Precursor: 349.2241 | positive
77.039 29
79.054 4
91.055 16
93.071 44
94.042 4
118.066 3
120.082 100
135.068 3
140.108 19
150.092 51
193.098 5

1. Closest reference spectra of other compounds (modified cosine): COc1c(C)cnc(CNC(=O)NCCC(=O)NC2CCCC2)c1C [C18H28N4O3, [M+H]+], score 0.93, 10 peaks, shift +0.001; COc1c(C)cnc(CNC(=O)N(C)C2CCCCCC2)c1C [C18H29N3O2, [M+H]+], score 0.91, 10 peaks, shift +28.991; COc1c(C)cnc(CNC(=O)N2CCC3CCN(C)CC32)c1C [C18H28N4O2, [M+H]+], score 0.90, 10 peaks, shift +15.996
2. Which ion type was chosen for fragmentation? [M+H]+
3. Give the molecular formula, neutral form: C18H28N4O3
4. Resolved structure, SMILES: COc1c(C)cnc(CNC(=O)NCCN2CCCCCC2=O)c1C
5. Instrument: Bruker timsTOF Pro 2
6. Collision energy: 60 eV
7. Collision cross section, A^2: 185.5
